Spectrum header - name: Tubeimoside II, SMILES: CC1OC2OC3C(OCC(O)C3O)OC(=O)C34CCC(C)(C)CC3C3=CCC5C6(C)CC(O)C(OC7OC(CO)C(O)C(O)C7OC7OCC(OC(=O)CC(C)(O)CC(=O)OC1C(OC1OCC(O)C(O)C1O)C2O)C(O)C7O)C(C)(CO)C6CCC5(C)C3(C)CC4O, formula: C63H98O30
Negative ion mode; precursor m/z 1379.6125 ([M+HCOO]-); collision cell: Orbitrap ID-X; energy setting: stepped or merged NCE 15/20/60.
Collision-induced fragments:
71.0132, 100% <C3H3O2-> / 73.0288, 27% <C3H5O2-> / 83.0132, 30% <C4H3O2-> / 85.0288, 78% <C4H5O2-> / 87.0081, 47% <C3H3O3-> / 89.0237, 45% <C3H5O3-> / 101.0237, 58% <C4H5O3-> / 113.0238, 66% <C5H5O3-> / 115.0393, 22% <C5H7O3-> / 125.0236, 33% <C6H5O3-> / 131.0342, 70% <C5H7O4-> / 143.0343, 20% <C6H7O4-> / 191.0555, 24% <C7H11O6-> / 393.3156, 23% / 409.3103, 24% / 421.3091, 23%
